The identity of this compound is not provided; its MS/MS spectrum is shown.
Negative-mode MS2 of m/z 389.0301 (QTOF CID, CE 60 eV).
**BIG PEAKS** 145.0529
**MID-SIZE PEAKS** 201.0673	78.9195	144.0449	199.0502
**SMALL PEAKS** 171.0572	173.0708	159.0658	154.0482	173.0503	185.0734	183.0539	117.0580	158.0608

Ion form [M-H]-; neutral M computed as 389.0301 + 1.0073 = 390.0374.
Elemental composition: C18H16BrFN2O2, -1.4 ppm, RDBE 11.
Given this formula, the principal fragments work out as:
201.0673 C11H9N2O2-, loss of C7H6BrF
199.0502 C11H7N2O2-, loss of C7H8BrF
173.0708 C10H9N2O-, loss of C8H6BrFO
145.0529 C9H7NO-, loss of C9H8BrFNO
144.0449 C9H6NO-, loss of C9H9BrFNO
78.9195 Br-, loss of C18H15FN2O2; bromide
Product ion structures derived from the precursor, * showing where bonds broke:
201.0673 *N(C)C(=O)c1ccc2c(c1)CCC(=O)N2
199.0502 *CN(*)C(=O)c1ccc2c(c1)CCC(=O)N2
145.0529 *c1ccc2c(c1)CCC(=O)N2
144.0449 *c1ccc2c(c1)CCC(=O)N2
Matched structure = N-[(5-bromo-2-fluorophenyl)methyl]-N-methyl-2-oxo-1,2,3,4-tetrahydroquinoline-6-carboxamide, C18H16BrFN2O2, CN(Cc1cc(Br)ccc1F)C(=O)c1ccc2c(c1)CCC(=O)N2
